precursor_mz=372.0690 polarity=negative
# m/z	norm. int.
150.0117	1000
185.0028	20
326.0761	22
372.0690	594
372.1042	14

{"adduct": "[M+Cl]-", "neutral_mass": "337.0993", "formula": "C16H17ClFN3O2", "fragments": "150.0117 C8H5ClN-", "smiles": "NC(=O)C1CC(F)CN1C(=O)CCn1ccc2cc(Cl)ccc21", "instrument": "Bruker timsTOF Pro 2", "collision_energy": "20 eV", "ccs": "183.0"}
